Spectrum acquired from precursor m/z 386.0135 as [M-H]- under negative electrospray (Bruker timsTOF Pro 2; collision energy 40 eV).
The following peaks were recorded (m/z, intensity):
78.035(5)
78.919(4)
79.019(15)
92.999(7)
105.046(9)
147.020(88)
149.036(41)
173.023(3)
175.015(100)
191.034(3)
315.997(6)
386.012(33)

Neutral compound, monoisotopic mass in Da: 387.0219. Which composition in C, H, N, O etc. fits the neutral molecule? C17H14BrN3O3. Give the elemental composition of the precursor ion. C17H13BrN3O3-. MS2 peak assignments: 175.015 C8H3N2O3-, 149.036 C7H5N2O2-, 147.020 C7H3N2O2-. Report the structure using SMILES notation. Cc1oc2nc[nH]c(=O)c2c1C(=O)NC1CC1c1ccc(Br)cc1.
